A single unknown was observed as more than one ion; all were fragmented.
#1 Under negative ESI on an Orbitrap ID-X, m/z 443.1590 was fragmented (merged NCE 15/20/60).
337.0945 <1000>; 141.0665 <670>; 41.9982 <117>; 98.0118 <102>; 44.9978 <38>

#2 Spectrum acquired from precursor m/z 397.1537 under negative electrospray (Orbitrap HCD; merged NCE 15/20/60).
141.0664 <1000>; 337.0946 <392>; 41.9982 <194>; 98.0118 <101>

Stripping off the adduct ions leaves 398.1608 from 443.1590 as [M+HCOO]-, 398.1610 from 397.1537 as [M-H]-.
FORMULA: C19H27ClN2O5
FRAGMENTS: from the [M+HCOO]- precursor, 337.0945 C16H18ClN2O4-; 141.0665 C6H9N2O2-; 44.9978 CHO2-; 41.9982 CNO-
SMILES: C(=O)(NC(C(=O)NC(CC(=O)OC)c1ccc(Cl)cc1)C(C)C)OC(C)C
NAME: (S,S)-Valifenalate
